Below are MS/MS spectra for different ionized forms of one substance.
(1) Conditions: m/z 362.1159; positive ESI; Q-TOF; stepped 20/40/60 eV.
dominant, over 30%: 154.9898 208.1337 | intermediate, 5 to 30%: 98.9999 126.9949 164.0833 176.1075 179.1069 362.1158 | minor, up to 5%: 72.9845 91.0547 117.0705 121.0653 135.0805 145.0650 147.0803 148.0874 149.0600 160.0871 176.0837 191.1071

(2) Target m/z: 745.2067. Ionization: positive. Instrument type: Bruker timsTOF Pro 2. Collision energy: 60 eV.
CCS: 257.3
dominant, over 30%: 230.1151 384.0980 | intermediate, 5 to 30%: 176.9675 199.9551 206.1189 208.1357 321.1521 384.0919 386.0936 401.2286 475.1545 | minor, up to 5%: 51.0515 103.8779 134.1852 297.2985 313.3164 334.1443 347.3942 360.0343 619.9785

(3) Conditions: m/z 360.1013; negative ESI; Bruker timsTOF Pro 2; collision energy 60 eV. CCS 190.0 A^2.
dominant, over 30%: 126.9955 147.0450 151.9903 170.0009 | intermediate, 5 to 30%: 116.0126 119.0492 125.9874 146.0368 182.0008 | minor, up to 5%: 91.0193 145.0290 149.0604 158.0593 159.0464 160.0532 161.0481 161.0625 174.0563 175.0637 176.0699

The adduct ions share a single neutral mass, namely 361.1086 from 362.1159 as [M+H]+, 361.1087 from 745.2067 as [2M+Na]+, 361.1086 from 360.1013 as [M-H]-.
State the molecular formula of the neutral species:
C19H20ClNO4
Base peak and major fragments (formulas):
from the [2M+Na]+ precursor, 230.1151 C12H17NNaO2+; 206.1189 C12H16NO2+
Can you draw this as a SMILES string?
COc1cc2c(cc1OC)CCN(C(=O)c1cc(Cl)ccc1O)CC2
Compound:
4-chloro-2-(7,8-dimethoxy-2,3,4,5-tetrahydro-1H-3-benzazepine-3-carbonyl)phenol
